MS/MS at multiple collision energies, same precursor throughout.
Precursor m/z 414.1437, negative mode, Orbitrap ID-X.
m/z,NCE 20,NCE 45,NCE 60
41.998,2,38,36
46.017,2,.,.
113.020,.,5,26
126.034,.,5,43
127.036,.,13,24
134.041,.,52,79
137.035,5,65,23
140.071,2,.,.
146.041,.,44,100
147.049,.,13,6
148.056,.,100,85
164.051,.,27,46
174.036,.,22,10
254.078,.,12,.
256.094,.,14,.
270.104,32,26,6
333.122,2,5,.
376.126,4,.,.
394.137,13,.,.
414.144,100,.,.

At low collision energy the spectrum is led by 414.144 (C22H19F3N3O2-); at high energy, 146.041 (C9H5FN-) takes over.
adduct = [M-H]-
fragments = 394.137 C22H18F2N3O2-, 270.104 C15H13FN3O-, 174.036 C10H5FNO-, 148.056 C9H7FN-, 147.049 C9H6FN-, 146.041 C9H5FN-, 137.035 C6H5N2O2-, 134.041 C8H5FN-
formula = C22H20F3N3O2
smiles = c12ccc(F)cc1c(CC(=O)NC1CCCN(Cc3ccc(F)cc3F)C1=O)c[nH]2
